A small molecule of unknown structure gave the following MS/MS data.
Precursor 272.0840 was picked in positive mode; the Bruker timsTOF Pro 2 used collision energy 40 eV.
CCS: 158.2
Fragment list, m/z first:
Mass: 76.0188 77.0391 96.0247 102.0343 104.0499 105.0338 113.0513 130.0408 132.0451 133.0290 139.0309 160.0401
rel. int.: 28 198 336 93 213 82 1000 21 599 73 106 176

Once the [M+H]+ adduct is accounted for, M = 272.0840 - 1.0073 = 271.0767 Da.
Tolerance 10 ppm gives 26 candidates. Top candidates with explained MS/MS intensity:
C11H11F2N3O3 -0.5 ppm, 100%
C7H10FN9S +1.2 ppm, 100%
C14H10FN3O2 +3.8 ppm, 100%
Product-ion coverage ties C14H10FN3O2 with C11H11F2N3O3; formula assigned as C14H10FN3O2 (+3.8 ppm, RDBE 11).
Consistent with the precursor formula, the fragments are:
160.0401 C9H6NO2+, loss of C5H5FN2
139.0309 C6H4FN2O+, loss of C8H7NO
113.0513 C5H6FN2+, loss of C9H5NO2
104.0499 C7H6N+, loss of C7H5FN2O2
102.0343 C7H4N+, loss of C7H7FN2O2
96.0247 C5H3FN+, loss of C9H8N2O2
77.0391 C6H5+, loss of C8H6FN3O2; phenyl
Correct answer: O=C(Cc1noc2ccccc12)Nc1ccc(F)cn1 with formula C14H10FN3O2
